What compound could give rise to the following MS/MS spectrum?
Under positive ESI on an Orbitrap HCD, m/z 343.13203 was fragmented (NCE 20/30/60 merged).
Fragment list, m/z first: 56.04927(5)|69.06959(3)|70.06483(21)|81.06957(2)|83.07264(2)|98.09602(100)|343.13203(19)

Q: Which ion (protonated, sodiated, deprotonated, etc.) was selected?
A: [M+H]+
Q: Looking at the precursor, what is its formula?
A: C15H23N2O5S+
Q: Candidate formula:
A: C15H22N2O5S
Q: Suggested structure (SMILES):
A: COC(=O)c1ccc(S(=O)(=O)NC2CCCNC2C)cc1OC
